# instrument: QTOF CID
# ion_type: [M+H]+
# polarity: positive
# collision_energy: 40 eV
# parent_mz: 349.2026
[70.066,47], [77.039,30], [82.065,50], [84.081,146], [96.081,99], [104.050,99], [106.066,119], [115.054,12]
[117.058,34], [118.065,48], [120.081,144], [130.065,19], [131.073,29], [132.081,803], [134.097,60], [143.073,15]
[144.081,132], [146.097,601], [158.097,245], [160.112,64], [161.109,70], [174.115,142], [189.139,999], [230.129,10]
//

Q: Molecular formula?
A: C21H24N4O
Q: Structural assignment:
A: Cn1c(CN2CCCN(c3ccccc3)CC2)nc2ccccc2c1=O
